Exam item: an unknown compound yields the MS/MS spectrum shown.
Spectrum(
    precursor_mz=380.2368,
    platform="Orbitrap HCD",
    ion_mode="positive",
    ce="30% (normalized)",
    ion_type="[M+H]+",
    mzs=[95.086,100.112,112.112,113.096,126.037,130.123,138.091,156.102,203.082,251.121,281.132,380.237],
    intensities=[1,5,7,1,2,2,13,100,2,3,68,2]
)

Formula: C20H33N3O2S
Smiles: CC1CCN(C(CNC(=O)N2CCC(O)C(C)(C)C2)c2cccs2)CC1
